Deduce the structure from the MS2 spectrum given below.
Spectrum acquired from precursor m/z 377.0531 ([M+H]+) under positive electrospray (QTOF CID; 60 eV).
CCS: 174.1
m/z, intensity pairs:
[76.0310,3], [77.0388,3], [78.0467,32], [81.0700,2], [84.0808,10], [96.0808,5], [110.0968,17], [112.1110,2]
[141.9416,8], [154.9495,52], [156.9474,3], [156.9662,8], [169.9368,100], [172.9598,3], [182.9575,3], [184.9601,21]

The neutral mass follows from [M+H]+ as 377.0531 - 1.0073 = 376.0458 Da.
Allowing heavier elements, C14H21BrN2O3S fits at +0.5 ppm (RDBE 5).
Interpreting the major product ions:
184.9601 C7H6BrO+, loss of C7H16N2O2S
169.9368 C6H3BrO+, loss of C8H19N2O2S
156.9662 C6H6Br+, loss of C8H16N2O3S
154.9495 C6H4Br+, loss of C8H18N2O3S
141.9416 C5H3Br+, loss of C9H19N2O3S
110.0968 C7H12N+, loss of C7H10BrNO3S
96.0808 C6H10N+, loss of C8H12BrNO3S
84.0808 C5H10N+, loss of C9H12BrNO3S; tetrahydropyridinium (piperidine type)
78.0467 C6H6+, loss of C8H16BrN2O3S
Our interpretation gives 1-[1-(2-bromo-5-methoxybenzenesulfonyl)piperidin-2-yl]ethan-1-amine (C14H21BrN2O3S): COc1ccc(Br)c(S(=O)(=O)N2CCCCC2C(C)N)c1
